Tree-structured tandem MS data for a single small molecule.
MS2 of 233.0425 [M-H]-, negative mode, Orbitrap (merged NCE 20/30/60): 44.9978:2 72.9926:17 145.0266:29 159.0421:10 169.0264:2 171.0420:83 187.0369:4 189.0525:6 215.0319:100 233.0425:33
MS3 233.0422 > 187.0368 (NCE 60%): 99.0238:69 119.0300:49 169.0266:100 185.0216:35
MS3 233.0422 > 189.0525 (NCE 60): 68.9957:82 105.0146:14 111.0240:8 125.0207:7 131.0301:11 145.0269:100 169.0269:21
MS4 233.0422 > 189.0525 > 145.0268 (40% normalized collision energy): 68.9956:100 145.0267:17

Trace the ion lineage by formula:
C10H8F3O3- -(CH2O2)-> C9H6F3O-
C10H8F3O3- -(CO2)-> C9H8F3O- -(C2H4O)-> C7H4F3-
1. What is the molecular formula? C10H9F3O3
2. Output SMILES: O=C(O)C(O)Cc1cccc(C(F)(F)F)c1
